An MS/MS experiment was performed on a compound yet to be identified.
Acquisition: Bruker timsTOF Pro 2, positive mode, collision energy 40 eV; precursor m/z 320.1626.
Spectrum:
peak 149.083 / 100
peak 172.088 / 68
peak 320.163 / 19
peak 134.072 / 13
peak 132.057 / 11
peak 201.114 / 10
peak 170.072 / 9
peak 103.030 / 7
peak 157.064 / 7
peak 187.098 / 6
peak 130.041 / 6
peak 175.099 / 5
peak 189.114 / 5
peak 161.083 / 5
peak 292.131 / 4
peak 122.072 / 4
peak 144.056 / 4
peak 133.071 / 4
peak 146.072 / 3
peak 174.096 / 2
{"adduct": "[M+H]+", "formula": "C17H17N7", "smiles": "Cc1cn2nc(NC3CCN(c4ccc(C#N)cn4)C3)ccc2n1", "name": "6-[3-({2-methylimidazo[1,2-b]pyridazin-6-yl}amino)pyrrolidin-1-yl]pyridine-3-carbonitrile"}
